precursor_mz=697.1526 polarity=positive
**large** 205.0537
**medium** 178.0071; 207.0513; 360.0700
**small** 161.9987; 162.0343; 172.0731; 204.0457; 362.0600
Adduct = [2M+Na]+
Neutral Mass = 337.0806
Formula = C16H19NO3S2
Fragments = 360.0700 C16H19NNaO3S2+, 204.0457 C9H11NNaOS+, 178.0071 C9H6O2S+
Smiles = CCc1ccc(CNC(=O)CS(=O)c2ccccc2OC)s1
Instrument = Bruker timsTOF Pro 2
Collision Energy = 60 eV
Ccs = 258.7
